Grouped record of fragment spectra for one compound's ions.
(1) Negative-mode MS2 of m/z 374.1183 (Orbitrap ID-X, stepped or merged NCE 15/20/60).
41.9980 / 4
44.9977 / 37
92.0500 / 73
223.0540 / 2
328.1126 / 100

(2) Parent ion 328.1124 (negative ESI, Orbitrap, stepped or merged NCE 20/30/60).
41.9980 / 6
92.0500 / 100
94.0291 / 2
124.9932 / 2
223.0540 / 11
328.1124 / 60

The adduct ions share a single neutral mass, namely 329.1201 from 374.1183 as [M+HCOO]-; 329.1197 from 328.1124 as [M-H]-.
Q: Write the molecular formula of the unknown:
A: C17H19N3O2S
Q: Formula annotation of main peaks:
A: from the [M-H]- precursor, 223.0540 C10H11N2O2S-, 92.0500 C6H6N-, 41.9980 CNO-
Q: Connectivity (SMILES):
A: O=C(NCCc1ccncc1)c1ccc(OC2CCSC2)nc1
